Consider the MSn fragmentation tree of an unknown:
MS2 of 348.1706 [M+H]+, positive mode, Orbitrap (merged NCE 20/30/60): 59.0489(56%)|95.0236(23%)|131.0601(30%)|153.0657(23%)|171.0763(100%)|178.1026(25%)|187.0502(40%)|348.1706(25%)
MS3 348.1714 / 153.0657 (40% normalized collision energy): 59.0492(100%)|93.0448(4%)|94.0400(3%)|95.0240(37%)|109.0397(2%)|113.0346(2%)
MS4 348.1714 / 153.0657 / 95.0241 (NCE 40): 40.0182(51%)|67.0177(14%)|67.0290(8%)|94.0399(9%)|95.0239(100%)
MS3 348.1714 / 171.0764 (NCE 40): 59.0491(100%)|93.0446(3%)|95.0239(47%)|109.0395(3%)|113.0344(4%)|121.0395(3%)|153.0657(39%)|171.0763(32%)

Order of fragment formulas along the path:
C18H23FN3O3+, minus C11H14FNO gives C7H9N2O2+, minus C3H6O gives C4H3N2O+
{"formula": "C18H22FN3O3", "smiles": "c1cc(C(=O)N2CCOC(c3cccc(F)c3)C2C)nn1CCOC"}
